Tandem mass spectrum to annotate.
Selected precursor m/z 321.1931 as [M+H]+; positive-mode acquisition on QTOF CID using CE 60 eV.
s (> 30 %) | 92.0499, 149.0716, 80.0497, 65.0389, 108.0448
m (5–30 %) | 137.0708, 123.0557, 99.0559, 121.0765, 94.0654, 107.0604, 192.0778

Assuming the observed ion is [M+H]+, M is 321.1931 - 1.0073 = 320.1858 Da.
Mass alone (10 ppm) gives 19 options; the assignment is C16H24N4O3, error +3.1 ppm, RDBE 7.
Diagnostic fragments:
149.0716 C8H9N2O+, loss of C8H16N2O2
137.0708 C7H9N2O+, loss of C9H16N2O2
108.0448 C6H6NO+, loss of C10H19N3O2
80.0497 C5H6N+, loss of C11H19N3O3
65.0389 C5H5+, loss of C11H20N4O3
So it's Cn1cnc2c(c1=O)CCN(C(=O)NCCOC1CCCC1)C2, which fits C16H24N4O3.
